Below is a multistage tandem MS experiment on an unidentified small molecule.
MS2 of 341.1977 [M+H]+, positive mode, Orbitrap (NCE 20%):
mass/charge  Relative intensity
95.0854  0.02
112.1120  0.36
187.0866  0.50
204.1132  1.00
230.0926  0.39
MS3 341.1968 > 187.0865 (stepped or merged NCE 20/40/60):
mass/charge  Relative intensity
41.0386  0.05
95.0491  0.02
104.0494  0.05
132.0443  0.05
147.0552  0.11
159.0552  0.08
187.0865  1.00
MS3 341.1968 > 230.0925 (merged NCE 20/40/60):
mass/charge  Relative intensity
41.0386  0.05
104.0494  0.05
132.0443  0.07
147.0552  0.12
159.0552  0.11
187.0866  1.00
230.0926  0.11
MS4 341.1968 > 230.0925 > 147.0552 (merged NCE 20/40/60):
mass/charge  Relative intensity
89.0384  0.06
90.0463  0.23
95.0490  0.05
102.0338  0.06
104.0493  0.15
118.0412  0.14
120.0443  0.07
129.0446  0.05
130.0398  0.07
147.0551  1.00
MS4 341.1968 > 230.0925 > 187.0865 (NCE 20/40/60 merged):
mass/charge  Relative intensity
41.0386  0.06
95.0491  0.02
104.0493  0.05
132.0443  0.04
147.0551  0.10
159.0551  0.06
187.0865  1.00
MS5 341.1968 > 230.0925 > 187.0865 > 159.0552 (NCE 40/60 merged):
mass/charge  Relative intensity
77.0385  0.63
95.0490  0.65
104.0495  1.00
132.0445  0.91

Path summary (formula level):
C19H25N4O2+ -(C8H14N2O)-> C11H11N2O+
C19H25N4O2+ -(C7H13N)-> C12H12N3O2+ -(C4H5NO)-> C8H7N2O+
C19H25N4O2+ -(C7H13N)-> C12H12N3O2+ -(CHNO)-> C11H11N2O+ -(C2H4)-> C9H7N2O+
FORMULA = C19H24N4O2
SMILES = c1(=O)c2ccccc2cnn1CC(C)NC(=O)NC1CC2CCC1C2
